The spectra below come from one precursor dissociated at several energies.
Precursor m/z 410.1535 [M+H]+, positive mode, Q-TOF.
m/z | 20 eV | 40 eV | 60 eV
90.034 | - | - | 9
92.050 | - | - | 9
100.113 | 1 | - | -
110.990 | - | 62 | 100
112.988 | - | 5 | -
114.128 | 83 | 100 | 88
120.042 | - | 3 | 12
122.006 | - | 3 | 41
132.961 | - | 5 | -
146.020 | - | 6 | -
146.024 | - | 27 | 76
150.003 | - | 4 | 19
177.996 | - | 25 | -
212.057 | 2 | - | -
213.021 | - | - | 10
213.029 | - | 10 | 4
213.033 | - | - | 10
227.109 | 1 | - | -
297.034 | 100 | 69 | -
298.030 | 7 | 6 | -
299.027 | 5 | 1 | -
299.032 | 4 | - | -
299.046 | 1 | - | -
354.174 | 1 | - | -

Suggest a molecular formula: C22H23N3O3S
Identify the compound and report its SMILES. CC1CC(C)CN(C(=O)c2ccccc2NC(=O)c2ncoc2-c2cccs2)C1
